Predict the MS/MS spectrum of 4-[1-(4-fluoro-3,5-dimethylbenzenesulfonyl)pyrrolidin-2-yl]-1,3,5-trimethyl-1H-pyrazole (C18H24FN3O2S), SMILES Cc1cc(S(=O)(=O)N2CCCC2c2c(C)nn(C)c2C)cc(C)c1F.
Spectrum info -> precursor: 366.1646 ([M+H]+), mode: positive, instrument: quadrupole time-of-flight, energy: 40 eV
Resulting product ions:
123.061 999 C8H8F+
187.023 516 C8H8FO2S+
151.067 229
137.108 182 C8H13N2+
136.087 155 C7H10N3+
256.081 96 C12H15FNO2S+
103.055 65 C8H7+
CCS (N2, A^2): 187.5
